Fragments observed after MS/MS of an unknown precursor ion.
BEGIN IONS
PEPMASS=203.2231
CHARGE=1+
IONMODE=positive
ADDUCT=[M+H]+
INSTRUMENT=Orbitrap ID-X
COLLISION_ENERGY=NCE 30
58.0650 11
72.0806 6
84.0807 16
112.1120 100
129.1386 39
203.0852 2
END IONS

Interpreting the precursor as [M+H]+ gives M = 203.2231 - 1.0073, i.e. 202.2158 Da.
If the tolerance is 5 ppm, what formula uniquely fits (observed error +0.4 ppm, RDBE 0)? C10H26N4
Candidate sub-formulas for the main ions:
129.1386 C7H17N2+, loss of C3H10N2
112.1120 C7H14N+, loss of C3H13N3
84.0807 C5H10N+, loss of C5H17N3
72.0806 C4H10N+, loss of C6H17N3
58.0650 C3H8N+, loss of C7H19N3
What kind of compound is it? Organonitrogen compounds / Amines
Answer: spermine; C10H26N4; NCCCNCCCCNCCCN
